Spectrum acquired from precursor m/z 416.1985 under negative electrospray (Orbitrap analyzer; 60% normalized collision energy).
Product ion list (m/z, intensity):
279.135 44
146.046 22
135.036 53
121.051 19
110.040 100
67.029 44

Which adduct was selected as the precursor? [M-H]-. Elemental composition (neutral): C23H24FN7. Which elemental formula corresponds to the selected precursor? C23H23FN7-. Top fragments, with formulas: 279.135 C15H15N6-; 146.046 C6H4N5-; 110.040 C6H5FN-. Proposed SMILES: Cn1ncc2c(NCc3ccccc3)nc(N3CCN(c4ccc(F)cc4)CC3)nc21.
